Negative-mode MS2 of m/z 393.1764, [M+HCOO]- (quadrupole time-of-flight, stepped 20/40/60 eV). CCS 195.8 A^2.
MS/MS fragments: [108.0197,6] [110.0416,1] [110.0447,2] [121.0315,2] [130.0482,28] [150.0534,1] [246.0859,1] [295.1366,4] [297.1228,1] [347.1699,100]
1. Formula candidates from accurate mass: C18H25FN4S (-0.6 ppm), C15H23F3N4O2 (+2.5 ppm), C10H24ClF3N8 (+5.0 ppm); 43 CHNOPSFCl formulas within 10 ppm
2. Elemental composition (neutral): C15H23F3N4O2
3. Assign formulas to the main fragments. 347.1699 C15H22F3N4O2-, 295.1366 C14H17F2N4O-, 108.0197 C4H2N3O-
4. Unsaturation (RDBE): 5
5. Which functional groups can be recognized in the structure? methoxy, urea, piperidine, pyrazole, trifluoromethyl
6. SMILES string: COC1(C(F)(F)F)CCN(C(=O)Nc2cnn(C(C)(C)C)c2)CC1
